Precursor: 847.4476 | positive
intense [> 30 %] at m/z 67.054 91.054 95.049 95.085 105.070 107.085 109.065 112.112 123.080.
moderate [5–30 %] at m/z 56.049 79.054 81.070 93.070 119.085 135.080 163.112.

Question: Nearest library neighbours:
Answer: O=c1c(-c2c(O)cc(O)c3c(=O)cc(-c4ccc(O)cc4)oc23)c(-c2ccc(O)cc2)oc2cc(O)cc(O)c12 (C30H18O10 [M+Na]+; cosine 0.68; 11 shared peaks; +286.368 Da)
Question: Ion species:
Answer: [M+H]+
Question: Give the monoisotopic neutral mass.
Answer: 846.4415
Question: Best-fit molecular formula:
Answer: C46H62N4O11
Question: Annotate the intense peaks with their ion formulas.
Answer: 107.085 C8H11+; 95.085 C7H11+; 67.054 C5H7+
Question: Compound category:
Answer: Macrolactams
Question: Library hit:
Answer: rifabutin
Question: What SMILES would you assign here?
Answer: COC1C=COC2(C)Oc3c(C)c(O)c4c(O)c(c5c(c4c3C2=O)=NC2(CCN(CC(C)C)CC2)N=5)NC(=O)C(C)=CC=CC(C)C(O)C(C)C(O)C(C)C(OC(C)=O)C1C
Question: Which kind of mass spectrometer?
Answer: Orbitrap ID-X
Question: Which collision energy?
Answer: 60% (normalized)
